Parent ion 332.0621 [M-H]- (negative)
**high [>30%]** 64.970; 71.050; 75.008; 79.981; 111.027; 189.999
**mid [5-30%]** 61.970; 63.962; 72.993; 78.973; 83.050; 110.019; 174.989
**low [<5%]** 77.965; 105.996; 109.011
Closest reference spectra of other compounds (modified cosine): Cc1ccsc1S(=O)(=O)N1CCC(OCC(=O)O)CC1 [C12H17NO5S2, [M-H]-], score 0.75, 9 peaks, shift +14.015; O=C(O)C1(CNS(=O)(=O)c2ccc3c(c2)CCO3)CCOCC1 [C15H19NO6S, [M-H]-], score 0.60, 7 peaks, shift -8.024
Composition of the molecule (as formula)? C13H19NO5S2
Main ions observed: 189.999 C6H8NO2S2-; 111.027 C6H7S-; 79.981 H2NO2S-; 75.008 C2H3O3-; 64.970 HO2S-
Name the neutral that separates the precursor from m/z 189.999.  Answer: C7H10O3
Connectivity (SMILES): Cc1cc(S(=O)(=O)N2CCC(OCC(=O)O)CC2)c(C)s1
Which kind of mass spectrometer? Orbitrap ID-X
Energy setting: NCE 60
